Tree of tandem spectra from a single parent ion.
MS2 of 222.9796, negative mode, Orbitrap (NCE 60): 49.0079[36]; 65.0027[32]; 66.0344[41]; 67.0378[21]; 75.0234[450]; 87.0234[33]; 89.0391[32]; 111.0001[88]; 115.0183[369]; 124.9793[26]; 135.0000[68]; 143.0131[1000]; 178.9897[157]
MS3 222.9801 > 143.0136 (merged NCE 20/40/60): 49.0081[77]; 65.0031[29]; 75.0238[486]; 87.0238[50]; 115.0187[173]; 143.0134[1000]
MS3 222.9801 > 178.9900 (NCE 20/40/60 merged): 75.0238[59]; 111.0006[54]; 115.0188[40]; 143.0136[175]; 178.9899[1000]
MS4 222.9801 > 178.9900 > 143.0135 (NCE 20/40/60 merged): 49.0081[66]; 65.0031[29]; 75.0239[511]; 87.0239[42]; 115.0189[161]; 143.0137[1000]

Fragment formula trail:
C10H4ClO4- -(CHClO2)-> C9H3O2-
C10H4ClO4- -(CO2)-> C9H4ClO2- -(ClH)-> C9H3O2-
Adduct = [M-H]-
Formula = C10H5ClO4
Smiles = O=C(O)c1cc(=O)c2ccc(Cl)cc2o1
